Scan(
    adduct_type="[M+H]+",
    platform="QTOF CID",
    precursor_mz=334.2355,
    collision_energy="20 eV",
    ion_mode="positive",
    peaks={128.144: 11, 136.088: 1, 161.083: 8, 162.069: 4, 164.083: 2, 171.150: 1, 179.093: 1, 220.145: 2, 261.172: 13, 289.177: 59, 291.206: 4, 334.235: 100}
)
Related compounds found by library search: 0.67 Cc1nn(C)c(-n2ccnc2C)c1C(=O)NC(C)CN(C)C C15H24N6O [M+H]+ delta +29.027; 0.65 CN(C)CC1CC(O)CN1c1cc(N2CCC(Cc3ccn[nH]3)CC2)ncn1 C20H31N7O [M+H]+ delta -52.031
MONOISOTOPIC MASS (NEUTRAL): 333.2277
Which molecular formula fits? C16H27N7O
Precursor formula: C16H28N7O+
Suggested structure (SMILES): Cc1c(C(=O)NC(CC(C)C)CN(C)C)nnn1-c1ccn(C)n1
